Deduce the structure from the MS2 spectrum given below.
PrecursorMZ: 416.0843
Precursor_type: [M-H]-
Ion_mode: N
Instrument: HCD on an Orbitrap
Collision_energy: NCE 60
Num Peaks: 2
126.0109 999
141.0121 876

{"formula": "C20H20ClN3O3S", "groups": "imide, methoxy, benzene ring, aryl chloride", "smiles": "CNC(=S)N(Cc1ccc(OC)cc1)C1CC(=O)N(c2ccc(Cl)cc2)C1=O"}
